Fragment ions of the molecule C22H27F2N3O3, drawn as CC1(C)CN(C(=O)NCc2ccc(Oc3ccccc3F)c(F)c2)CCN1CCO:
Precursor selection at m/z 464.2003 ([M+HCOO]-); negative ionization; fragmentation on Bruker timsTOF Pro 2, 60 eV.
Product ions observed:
| mz | Int. | Ion |
| --- | --- | --- |
| 98.060 | 3 | C5H8NO- |
| 111.026 | 12 |  |
| 164.015 | 32 | C8H3FNO2- |
| 165.023 | 64 |  |
| 165.036 | 15 |  |
| 205.046 | 100 | C12H7F2O- |
| 240.046 | 8 | C14H7FNO2- |
| 260.049 | 2 |  |
| 260.056 | 12 |  |
Collision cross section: 212.6
